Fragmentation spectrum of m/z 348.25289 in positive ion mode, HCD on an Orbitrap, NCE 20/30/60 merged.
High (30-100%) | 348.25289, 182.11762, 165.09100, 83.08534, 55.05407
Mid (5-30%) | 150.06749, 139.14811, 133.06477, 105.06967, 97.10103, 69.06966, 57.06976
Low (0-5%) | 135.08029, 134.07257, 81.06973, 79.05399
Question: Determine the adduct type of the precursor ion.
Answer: [M+H]+
Question: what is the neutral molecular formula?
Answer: C21H33NO3
Question: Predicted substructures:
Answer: amide, methoxy, benzene ring
Question: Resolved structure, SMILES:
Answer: CCCCC1CCC(C(=O)NCCc2ccc(OC)c(OC)c2)CC1
